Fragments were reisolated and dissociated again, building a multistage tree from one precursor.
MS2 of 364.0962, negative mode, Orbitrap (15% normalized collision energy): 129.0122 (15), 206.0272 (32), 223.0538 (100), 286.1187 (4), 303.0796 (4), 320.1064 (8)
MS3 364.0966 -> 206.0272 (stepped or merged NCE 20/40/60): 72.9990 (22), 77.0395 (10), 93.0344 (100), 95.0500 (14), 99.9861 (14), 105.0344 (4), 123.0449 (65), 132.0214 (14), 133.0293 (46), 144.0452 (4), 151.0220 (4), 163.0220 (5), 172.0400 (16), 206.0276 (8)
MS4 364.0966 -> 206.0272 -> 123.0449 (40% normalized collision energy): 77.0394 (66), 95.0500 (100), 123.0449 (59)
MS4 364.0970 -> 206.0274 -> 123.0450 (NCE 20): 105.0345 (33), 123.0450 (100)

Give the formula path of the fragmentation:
C16H18N3O5S- -(C6H10N2O3)-> C10H8NO2S-
1. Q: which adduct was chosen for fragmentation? [M-H]-
2. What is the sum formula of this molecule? C16H19N3O5S
3. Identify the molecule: amoxicillin
4. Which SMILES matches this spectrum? CC1(C)SC2C(NC(=O)C(N)c3ccc(O)cc3)C(=O)N2C1C(=O)O
5. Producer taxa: Podophyllum peltatum, Arundo donax
